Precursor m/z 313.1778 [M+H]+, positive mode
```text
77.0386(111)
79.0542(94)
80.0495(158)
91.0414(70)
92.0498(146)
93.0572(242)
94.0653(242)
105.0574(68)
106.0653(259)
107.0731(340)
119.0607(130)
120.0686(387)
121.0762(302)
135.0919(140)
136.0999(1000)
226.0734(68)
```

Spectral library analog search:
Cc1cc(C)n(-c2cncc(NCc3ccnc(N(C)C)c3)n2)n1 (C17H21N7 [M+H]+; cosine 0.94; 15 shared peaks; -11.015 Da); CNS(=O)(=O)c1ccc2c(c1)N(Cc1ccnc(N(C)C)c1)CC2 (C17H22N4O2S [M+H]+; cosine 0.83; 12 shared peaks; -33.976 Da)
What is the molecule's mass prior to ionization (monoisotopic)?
312.1699
Formulas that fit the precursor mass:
C8H22ClFN10 (+1.2 ppm), C18H23F3O (+1.4 ppm), C16H20N6O (+2.1 ppm); 31 CHNOPSFCl formulas within 10 ppm
Composition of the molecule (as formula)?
C16H20N6O
Annotated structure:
CC(C)n1ncc2c(=O)n(Cc3ccnc(N(C)C)c3)cnc21
Instrument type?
Bruker timsTOF Pro 2
Which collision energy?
60 eV
CCS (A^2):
180.5
